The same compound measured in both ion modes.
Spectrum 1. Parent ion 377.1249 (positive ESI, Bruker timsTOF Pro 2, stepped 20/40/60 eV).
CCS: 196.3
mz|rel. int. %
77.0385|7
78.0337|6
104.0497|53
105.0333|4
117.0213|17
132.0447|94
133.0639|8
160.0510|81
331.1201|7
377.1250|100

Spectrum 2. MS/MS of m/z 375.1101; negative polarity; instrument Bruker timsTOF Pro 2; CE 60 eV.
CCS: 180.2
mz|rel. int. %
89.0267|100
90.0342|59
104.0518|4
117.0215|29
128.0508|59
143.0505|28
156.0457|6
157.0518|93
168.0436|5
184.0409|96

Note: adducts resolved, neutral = 376.1176 from 377.1249 as [M+H]+, 376.1174 from 375.1101 as [M-H]-.
FORMULA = C20H16N4O4
FRAGMENTS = from the [M-H]- precursor, 184.0409 C11H6NO2-, 157.0518 C8H5N4-, 156.0457 C10H6NO-, 143.0505 C10H7O-, 128.0508 C9H6N-
SMILES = Cn1nnc2cc(C(=O)Nc3ccc(OCC(=O)O)c4ccccc34)ccc21
